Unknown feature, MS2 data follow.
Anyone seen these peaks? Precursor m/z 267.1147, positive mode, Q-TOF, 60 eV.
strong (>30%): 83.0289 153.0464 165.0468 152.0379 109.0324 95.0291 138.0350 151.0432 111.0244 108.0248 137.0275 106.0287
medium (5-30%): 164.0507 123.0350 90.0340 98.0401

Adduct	[M+H]+
Neutral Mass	266.1067
Formula	C13H15FN2O3
Rdbe	7
Smiles	c12cccc(F)c1nc(N1CC(C)OC(CO)C1)o2
